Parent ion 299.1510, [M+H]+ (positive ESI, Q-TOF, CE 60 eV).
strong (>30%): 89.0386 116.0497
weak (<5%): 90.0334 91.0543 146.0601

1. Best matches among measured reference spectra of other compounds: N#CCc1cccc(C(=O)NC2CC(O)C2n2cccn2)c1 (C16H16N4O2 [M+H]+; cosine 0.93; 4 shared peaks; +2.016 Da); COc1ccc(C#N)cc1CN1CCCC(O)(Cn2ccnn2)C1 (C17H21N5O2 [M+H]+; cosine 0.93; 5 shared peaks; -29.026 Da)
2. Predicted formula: C16H18N4O2
3. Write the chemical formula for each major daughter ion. 116.0497 C8H6N+, 90.0334 C6H4N+, 89.0386 C7H5+
4. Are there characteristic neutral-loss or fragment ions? 91.0543 = benzyl/tropylium
5. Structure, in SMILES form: COc1cc(C#N)ccc1CNC1(c2noc(C)n2)CCC1
